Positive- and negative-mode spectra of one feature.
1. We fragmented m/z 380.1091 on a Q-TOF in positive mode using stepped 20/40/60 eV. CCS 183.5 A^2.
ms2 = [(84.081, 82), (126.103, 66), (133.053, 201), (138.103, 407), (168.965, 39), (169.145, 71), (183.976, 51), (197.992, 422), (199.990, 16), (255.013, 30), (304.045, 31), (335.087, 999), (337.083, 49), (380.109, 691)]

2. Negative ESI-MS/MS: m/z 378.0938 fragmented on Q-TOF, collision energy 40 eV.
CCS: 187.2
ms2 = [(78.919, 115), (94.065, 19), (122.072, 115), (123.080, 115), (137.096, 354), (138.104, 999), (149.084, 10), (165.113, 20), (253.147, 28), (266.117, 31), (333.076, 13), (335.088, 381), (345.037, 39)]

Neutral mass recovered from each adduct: 379.1018 from 380.1091 as [M+H]+; 379.1011 from 378.0938 as [M-H]-.
Best-fit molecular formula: C16H22BrN5O
Annotate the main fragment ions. from the [M+H]+ precursor, 335.087 C15H20BrN4+, 197.992 C8H9BrN+, 169.145 C8H17N4+, 138.103 C7H12N3+, 126.103 C6H12N3+
Best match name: 2-(3-bromophenyl)-2-{[(5-tert-butyl-1H-1,2,4-triazol-3-yl)methyl](methyl)amino}acetamide
SMILES: c1(Br)cccc(C(C(N)=O)N(C)Cc2n[nH]c(C(C)(C)C)n2)c1
